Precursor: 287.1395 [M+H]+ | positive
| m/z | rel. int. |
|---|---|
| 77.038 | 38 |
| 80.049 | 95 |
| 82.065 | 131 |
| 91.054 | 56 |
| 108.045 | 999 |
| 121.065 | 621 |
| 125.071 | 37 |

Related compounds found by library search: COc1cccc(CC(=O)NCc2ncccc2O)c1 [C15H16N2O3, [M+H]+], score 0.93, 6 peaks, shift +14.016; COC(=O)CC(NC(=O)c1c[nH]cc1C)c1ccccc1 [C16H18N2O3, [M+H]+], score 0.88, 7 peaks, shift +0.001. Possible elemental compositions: C8H20ClFN6O2 (+0.7 ppm), C16H18N2O3 (+1.7 ppm), C16H21ClF2 (+7.8 ppm); 31 CHNOPSFCl formulas within 10 ppm. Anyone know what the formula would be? C16H18N2O3. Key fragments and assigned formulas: 121.065 C8H9O+, 108.045 C6H6NO+, 91.054 C7H7+, 82.065 C5H8N+, 80.049 C5H6N+. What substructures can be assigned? ester, amide, methoxy, benzene ring. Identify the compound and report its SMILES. COC(=O)CC(NC(=O)c1cccn1C)c1ccccc1. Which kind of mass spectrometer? Bruker timsTOF Pro 2. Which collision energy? 40 eV. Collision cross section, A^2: 166.1.
